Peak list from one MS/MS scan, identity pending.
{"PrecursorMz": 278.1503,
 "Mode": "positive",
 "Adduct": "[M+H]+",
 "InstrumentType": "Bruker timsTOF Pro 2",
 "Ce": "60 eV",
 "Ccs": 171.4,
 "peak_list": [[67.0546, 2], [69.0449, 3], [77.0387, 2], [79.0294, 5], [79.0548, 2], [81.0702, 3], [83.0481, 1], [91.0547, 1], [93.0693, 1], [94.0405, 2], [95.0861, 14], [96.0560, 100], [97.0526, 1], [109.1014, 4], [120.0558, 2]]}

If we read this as [M+H]+, the neutral should be 278.1503 - 1.0073 = 277.1430 Da.
11 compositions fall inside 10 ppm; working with C14H19N3O3 (+1.4 ppm; RDBE 7).
MS2 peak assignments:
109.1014 C8H13+, loss of C6H7N3O3
96.0560 C4H6N3+, loss of C10H14O3
95.0861 C7H11+, loss of C7H9N3O3
79.0294 C4H3N2+, loss of C10H17NO3
69.0449 C3H5N2+, loss of C11H15NO3
Fragmentation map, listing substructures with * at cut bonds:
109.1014 *CC1CC2CCC1C2
96.0560 *Cn1ccc(N*)n1
95.0861 *C1CC2CCC1C2
79.0294 *Cn1ccc(*)n1
Correct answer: O=C(O)Cn1ccc(NC(=O)CC2CC3CCC2C3)n1 with formula C14H19N3O3
